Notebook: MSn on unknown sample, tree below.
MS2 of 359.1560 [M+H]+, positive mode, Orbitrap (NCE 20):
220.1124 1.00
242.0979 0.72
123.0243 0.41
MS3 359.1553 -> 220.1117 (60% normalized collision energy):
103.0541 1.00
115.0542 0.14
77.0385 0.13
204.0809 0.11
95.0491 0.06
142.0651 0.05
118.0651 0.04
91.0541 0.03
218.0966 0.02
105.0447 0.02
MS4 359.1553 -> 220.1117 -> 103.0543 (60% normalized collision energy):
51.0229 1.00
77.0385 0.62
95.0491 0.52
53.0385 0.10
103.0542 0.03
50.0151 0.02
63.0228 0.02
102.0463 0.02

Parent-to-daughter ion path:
C23H20FN2O+ -(C7H6FNO)-> C16H14N+ -(C8H7N)-> C8H7+
Q: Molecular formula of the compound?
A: C23H19FN2O
Q: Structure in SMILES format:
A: O=C(NCC(c1ccccc1)c1c[nH]c2ccccc12)c1ccccc1F
